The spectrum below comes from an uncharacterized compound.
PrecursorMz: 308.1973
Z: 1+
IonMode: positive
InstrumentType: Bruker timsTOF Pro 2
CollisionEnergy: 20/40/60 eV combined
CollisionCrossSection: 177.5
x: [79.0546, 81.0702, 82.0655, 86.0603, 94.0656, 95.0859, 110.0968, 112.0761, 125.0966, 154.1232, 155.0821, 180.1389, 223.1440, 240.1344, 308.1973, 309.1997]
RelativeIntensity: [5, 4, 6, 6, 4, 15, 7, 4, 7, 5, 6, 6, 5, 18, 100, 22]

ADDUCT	[M+H]+
NEUTRAL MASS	307.1896
PRECURSOR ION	C16H26N3O3+
FRAGMENTS	240.1344 C11H18N3O3+, 110.0968 C7H12N+, 95.0859 C7H11+
FORMULA	C16H25N3O3
RDBE	6
SMILES	CCc1noc(COC2CN(C3CCOC4(CCC4)C3)C2)n1
